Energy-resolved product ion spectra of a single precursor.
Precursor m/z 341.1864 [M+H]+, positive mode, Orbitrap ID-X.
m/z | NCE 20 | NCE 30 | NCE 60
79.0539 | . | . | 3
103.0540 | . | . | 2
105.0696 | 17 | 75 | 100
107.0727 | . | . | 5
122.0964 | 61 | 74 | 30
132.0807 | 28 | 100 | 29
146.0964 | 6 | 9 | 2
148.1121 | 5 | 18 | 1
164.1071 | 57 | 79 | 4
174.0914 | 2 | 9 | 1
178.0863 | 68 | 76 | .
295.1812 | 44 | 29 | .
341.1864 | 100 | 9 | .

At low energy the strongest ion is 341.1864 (C20H25N2O3+), but at high energy 105.0696 (C8H9+) outgrows it.
FORMULA: C20H24N2O3
SMILES: O=C(CC(NCCc1ccccc1)C(=O)O)Nc1cc(C)ccc1C
